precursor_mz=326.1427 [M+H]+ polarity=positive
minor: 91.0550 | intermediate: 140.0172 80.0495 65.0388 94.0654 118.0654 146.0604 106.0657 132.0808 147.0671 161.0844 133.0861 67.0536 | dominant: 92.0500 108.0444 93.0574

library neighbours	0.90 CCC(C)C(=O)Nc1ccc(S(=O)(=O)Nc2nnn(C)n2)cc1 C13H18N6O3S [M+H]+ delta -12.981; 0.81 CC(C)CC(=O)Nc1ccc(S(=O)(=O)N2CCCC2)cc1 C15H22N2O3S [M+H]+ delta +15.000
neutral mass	325.1348
formula	C16H23NO4S
fragments	146.0604 C9H8NO+; 140.0172 C6H6NOS+; 118.0654 C8H8N+; 94.0654 C6H8N+; 93.0574 C6H7N+; 92.0500 C6H6N+; 80.0495 C5H6N+; 65.0388 C5H5+
groups	amide, sulfone, benzene ring
smiles	CCC(C)C(=O)Nc1ccc(S(=O)(=O)CC2CCCO2)cc1
instrument	Bruker timsTOF Pro 2
collision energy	60 eV
ccs	181.8
